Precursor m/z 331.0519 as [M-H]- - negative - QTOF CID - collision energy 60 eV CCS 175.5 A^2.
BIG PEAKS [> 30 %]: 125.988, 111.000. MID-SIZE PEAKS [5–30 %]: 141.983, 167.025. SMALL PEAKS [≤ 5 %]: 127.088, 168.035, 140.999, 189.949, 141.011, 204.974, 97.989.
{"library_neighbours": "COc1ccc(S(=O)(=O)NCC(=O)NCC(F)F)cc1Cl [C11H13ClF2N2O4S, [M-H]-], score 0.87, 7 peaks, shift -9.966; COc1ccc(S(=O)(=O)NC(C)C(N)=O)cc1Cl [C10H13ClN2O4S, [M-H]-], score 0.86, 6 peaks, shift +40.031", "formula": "C13H17ClN2O4S", "smiles": "COc1ccc(S(=O)(=O)NC2C(=O)NCC2(C)C)cc1Cl"}
